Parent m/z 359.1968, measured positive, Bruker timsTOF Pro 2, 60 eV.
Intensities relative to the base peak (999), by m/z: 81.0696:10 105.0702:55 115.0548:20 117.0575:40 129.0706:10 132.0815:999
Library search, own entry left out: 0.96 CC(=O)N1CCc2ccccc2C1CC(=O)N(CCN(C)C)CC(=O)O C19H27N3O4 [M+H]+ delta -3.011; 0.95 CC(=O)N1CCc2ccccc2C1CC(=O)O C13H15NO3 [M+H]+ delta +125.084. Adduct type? [M+H]+. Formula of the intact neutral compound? C20H26N2O4. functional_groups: carboxylic acid, amide, benzene ring, pyrrolidine. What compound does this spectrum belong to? 1-[2-(2-acetyl-1,2,3,4-tetrahydroisoquinolin-1-yl)acetyl]-5,5-dimethylpyrrolidine-3-carboxylic acid. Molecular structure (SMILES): CC(=O)N1CCc2ccccc2C1CC(=O)N1CC(C(=O)O)CC1(C)C.
